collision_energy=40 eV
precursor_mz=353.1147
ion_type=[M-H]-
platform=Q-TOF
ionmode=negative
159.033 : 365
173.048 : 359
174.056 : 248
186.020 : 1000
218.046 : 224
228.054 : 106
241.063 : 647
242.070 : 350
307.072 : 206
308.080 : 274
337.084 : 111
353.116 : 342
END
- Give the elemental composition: C19H18N2O5
- Write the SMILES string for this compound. c1coc(C2CN(C(=O)c3cnc4cc(OC)ccc4c3O)CCO2)c1
